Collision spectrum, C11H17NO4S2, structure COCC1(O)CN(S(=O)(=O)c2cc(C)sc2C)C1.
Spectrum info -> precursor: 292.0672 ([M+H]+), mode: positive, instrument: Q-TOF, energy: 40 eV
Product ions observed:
| Mass | Intensity | annotation |
| :--- | :--- | :--- |
| 65.0391 | 3 | C5H5+ |
| 67.0547 | 14 | C5H7+ |
| 70.9954 | 6 |  |
| 71.0498 | 6 | C4H7O+ |
| 77.0390 | 27 |  |
| 78.0468 | 12 |  |
| 82.9958 | 2 |  |
| 85.0108 | 3 |  |
| 90.9682 | 2 |  |
| 99.0268 | 5 | C5H7S+ |
| 111.0266 | 100 | C6H7S+ |
| 117.0009 | 4 |  |
| 127.0216 | 40 |  |
| 140.0526 | 3 |  |
| 174.9889 | 16 | C6H7O2S2+ |
Collision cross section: 159.9
